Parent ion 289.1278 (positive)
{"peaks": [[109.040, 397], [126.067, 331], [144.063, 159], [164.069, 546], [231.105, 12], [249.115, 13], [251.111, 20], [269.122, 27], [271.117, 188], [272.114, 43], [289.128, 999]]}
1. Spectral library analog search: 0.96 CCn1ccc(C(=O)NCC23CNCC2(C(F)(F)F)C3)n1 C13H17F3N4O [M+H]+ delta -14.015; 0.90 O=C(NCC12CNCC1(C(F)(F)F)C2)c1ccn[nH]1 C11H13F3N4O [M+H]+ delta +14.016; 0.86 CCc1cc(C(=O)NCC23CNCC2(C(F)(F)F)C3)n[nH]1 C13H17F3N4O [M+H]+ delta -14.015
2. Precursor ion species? [M+H]+
3. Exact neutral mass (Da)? 288.1198
4. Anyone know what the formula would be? C12H15F3N4O
5. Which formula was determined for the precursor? C12H16F3N4O+
6. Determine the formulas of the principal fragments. 271.117 C12H14F3N4+, 164.069 C7H9F3N+, 126.067 C5H8N3O+, 109.040 C5H5N2O+
7. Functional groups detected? amide, secondary amine, piperidine, pyrrolidine, pyrazole, trifluoromethyl
8. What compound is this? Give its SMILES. C1NCC2(CNC(=O)c3ccn(C)n3)CC12C(F)(F)F
9. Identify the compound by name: rac-1-methyl-N-{[(1R,5S)-5-(trifluoromethyl)-3-azabicyclo[3.1.0]hexan-1-yl]methyl}-1H-pyrazole-3-carboxamide
10. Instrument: Bruker timsTOF Pro 2
11. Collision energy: 20 eV
12. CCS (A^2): 158.8
